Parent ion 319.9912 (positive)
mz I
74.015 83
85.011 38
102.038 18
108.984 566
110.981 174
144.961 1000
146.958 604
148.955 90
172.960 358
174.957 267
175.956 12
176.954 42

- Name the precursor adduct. [M+H]+
- State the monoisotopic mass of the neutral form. 318.9837
- Deduce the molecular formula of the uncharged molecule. C12H11Cl2NO3S
- Functional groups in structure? carboxylic acid; amide; thioether; benzene ring; aryl chloride
- Annotation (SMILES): O=C(NC1(C(=O)O)CCSC1)c1cccc(Cl)c1Cl
- MS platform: Bruker timsTOF Pro 2
- Which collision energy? 60 eV
- CCS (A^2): 162.8
